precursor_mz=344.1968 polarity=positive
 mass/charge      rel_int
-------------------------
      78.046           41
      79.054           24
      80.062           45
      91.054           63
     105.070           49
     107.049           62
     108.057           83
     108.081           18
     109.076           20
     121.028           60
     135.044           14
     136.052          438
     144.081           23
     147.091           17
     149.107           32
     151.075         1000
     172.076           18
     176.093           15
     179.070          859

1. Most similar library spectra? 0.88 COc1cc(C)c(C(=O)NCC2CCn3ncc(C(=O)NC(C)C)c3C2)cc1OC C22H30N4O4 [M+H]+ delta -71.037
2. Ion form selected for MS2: [M+H]+
3. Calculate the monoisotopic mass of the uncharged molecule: 343.1896
4. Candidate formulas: C19H25N3O3 (-0.2 ppm), C16H29ClF3NO (+1.6 ppm), C12H31ClN5O2P (-2.5 ppm), C14H25F4N3O2 (+3.6 ppm); 19 CHNOPSFCl formulas within 5 ppm
5. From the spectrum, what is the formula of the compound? C19H25N3O3
6. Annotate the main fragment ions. 179.070 C10H11O3+, 151.075 C9H11O2+, 149.107 C9H13N2+, 136.052 C8H8O2+, 108.057 C7H8O+, 107.049 C7H7O+, 105.070 C8H9+, 91.054 C7H7+
7. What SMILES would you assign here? c1(OC)cc(C(=O)N2CCCC2c2c(C)n[nH]c2C)c(C)cc1OC
8. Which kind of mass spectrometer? Orbitrap ID-X
9. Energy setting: 60% (normalized)
